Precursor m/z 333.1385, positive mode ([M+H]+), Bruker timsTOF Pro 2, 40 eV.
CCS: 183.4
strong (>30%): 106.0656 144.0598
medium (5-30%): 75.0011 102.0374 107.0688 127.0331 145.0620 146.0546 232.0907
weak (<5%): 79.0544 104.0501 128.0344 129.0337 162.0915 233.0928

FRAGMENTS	232.0907 C12H14N3S+, 162.0915 C10H12NO+, 144.0598 C5H10N3S+, 127.0331 C5H7N2S+, 106.0656 C7H8N+, 79.0544 C6H7+
FORMULA	C16H20N4O2S
SMILES	C(C)C(=O)NC(C(=O)Nc1nnc(C(C)C)s1)c1ccccc1
NAME	N-[phenyl({[5-(propan-2-yl)-1,3,4-thiadiazol-2-yl]carbamoyl})methyl]propanamide
